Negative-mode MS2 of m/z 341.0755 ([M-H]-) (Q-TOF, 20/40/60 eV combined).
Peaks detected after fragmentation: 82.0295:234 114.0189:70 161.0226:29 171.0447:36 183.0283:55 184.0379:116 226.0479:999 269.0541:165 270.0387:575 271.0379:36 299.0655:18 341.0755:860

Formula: C15H13F3N2O4
Smiles: O=C(N)C(C)OC(=O)c1c(-c2ccc(C(F)(F)F)cc2)noc1C
